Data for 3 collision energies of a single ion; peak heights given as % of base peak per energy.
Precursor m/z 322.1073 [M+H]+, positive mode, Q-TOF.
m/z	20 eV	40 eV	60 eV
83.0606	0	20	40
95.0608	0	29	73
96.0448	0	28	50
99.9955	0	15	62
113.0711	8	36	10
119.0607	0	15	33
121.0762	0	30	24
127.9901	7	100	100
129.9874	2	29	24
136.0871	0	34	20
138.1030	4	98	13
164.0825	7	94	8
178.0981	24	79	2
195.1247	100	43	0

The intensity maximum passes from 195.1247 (C9H15N4O+) at low energy to 127.9901 (C5H3ClNO+) at high energy.
- Fragmentation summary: 195.1247 C9H15N4O+, 178.0981 C9H12N3O+, 164.0825 C8H10N3O+, 138.1030 C7H12N3+, 136.0871 C7H10N3+, 127.9901 C5H3ClNO+, 121.0762 C7H9N2+, 119.0607 C7H7N2+
- Which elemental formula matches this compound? C14H16ClN5O2
- Please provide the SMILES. CN1C(=O)CC(NC(=O)c2cc(Cl)c[nH]2)C1c1ccnn1C
